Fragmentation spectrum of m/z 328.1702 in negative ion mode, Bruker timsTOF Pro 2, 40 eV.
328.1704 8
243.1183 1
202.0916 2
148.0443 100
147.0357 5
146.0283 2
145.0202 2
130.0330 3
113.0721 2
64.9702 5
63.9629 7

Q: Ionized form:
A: [M-H]-
Q: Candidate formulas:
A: C15H27N3O3S (+0.5 ppm), C18H23F4N (+2.5 ppm), C9H28N7O2PS (+3.6 ppm), C17H28ClNO3 (+5.2 ppm), C11H23N9OS (+8.7 ppm); 32 CHNOPSFCl formulas within 10 ppm
Q: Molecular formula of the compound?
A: C15H27N3O3S
Q: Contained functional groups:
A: amide, tertiary amine, sulfonamide, piperidine
Q: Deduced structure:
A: O=C(CN1CCCC(S(=O)(=O)NC2CCCC2)C1)NC1CC1
